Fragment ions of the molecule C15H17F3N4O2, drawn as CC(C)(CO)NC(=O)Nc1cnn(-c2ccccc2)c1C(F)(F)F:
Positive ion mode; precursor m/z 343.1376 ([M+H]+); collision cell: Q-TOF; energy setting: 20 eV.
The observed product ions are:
{"Mz": [73.065,90.092,228.075,231.068,234.048,251.075,254.054,271.081,323.132,343.138], "y": [2,29,2,10,14,100,2,81,4,25], "ann": ["C4H9O+","C4H12NO+","C10H9F3N3+","C8H9F2N4O2+","C11H6F2N3O+","C8H10F3N4O2+","C11H7F3N3O+","C11H10F3N4O+","C15H17F2N4O2+","C15H18F3N4O2+"]}
CCS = 174.5
